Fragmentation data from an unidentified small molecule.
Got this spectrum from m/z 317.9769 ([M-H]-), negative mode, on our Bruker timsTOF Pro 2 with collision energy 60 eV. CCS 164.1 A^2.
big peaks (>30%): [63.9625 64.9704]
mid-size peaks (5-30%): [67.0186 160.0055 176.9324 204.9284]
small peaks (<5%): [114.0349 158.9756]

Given [M-H]-, one obtains M = 317.9769 + 1.0073 = 318.9842 Da.
Accurate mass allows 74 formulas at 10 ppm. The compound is C12H11Cl2NO3S (+1.6 ppm, 7 rings plus double bonds).
Breaking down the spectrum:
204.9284 C7H3Cl2OS-, loss of C5H7NO2
176.9324 C6H3Cl2S-, loss of C6H7NO3
67.0186 C4H3O-, loss of C8H7Cl2NO2S
64.9704 HO2S-, loss of C12H9Cl2NO
63.9625 O2S-, loss of C12H10Cl2NO
Possible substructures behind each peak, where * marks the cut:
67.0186 *c1ccco1
In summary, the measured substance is Cc1cc(Cl)c(Cl)cc1S(=O)(=O)NCc1ccco1, of composition C12H11Cl2NO3S.
